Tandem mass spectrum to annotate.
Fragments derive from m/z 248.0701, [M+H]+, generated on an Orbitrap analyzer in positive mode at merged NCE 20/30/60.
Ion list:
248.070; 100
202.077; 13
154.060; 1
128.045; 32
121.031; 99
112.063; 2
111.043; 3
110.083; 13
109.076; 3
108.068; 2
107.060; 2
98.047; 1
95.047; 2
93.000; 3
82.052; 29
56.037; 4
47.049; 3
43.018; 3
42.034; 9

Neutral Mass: 247.0627
Precursor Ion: C8H14N3O4S+
Fragments: 202.077 C8H14N2O2S+, 128.045 C4H6N3O2+, 121.031 C4H9O2S+, 110.083 C6H10N2+, 82.052 C4H6N2+
Neutral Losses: NO2 (a nitro radical) to 202.077
Formula: C8H13N3O4S
Rdbe: 4
Class: Azoles / Imidazoles
Groups: nitro, imidazole
Smiles: C(C)S(=O)(=O)CCn1c([N+](=O)[O-])cnc1C
Name: tinidazole
